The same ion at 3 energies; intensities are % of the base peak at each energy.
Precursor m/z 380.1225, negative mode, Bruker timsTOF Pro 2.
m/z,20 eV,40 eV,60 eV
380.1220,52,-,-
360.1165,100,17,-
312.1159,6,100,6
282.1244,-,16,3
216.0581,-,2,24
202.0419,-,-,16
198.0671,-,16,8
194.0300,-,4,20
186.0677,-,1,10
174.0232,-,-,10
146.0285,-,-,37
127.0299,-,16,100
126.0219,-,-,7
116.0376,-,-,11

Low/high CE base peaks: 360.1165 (C18H16F2N3O3-) / 127.0299 (C8H3N2-).
How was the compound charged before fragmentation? [M-H]-. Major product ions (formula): 360.1165 C18H16F2N3O3-, 312.1159 C17H15FN3O2-, 282.1244 C16H16N3O2-, 198.0671 C11H8N3O-, 194.0300 C9H4F2N2O-, 186.0677 C10H8N3O-, 174.0232 C9H3FN2O-, 127.0299 C8H3N2-. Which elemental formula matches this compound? C18H18F3N3O3. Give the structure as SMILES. CCN(Cc1occc1C)C(=O)c1ccc2c(c1)[nH]c(=O)n2CC(F)(F)F.
